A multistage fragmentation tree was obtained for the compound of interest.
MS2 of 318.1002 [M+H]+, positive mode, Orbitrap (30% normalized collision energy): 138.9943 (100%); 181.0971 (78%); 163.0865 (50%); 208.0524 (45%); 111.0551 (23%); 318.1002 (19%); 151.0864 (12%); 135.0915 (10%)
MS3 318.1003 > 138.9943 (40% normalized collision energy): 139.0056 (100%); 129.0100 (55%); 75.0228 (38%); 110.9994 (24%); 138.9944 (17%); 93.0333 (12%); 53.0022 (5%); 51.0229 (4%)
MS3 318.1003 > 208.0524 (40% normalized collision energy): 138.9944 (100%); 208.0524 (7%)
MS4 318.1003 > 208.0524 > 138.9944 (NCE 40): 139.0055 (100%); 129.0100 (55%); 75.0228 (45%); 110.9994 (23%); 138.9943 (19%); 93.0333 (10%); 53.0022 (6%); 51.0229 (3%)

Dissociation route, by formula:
C16H17ClN3O2+ -(C9H13N3O)-> C7H4ClO+
C16H17ClN3O2+ -(C5H6N2O)-> C11H11ClNO+ -(C4H7N)-> C7H4ClO+
{"formula": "C16H16ClN3O2", "smiles": "Cc1ccc(=O)n(CC2CN(C(=O)c3ccccc3Cl)C2)n1"}
